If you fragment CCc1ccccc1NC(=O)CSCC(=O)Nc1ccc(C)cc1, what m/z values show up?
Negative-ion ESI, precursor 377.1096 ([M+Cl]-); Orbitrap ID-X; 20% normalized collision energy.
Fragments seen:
44.998 0.07; 178.032 0.17; 192.048 0.13; 307.145 0.17; 341.133 1.00 "C19H21N2O2S-"
